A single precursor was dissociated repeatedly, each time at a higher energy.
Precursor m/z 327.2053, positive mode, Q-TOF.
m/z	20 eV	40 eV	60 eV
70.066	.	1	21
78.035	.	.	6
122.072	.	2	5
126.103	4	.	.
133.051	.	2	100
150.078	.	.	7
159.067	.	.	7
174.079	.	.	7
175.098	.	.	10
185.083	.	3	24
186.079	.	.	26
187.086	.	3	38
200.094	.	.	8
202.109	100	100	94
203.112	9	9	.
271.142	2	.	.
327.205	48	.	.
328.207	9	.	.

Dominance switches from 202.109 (C10H12N5+) to 133.051 (C6H5N4+) across the collision energy range.
How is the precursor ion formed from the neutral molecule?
[M+H]+
Product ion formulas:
202.109 C10H12N5+, 187.086 C9H9N5+, 186.079 C9H8N5+, 185.083 C10H9N4+, 175.098 C9H11N4+, 133.051 C6H5N4+, 70.066 C4H8N+
Formula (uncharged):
C16H22N8
Enter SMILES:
CC(C)Cn1cnnc1C1CCCN1c1ncnc2c1cnn2C
